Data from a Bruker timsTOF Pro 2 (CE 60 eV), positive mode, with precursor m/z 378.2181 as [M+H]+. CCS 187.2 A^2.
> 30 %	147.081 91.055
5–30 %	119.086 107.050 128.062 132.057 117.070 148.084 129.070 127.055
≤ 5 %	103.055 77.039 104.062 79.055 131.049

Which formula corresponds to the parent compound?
C23H27N3O2
Translate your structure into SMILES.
CCC(C)N(CCc1ccc2c(c1)CCO2)Cc1nc2ccccc2c(=O)[nH]1
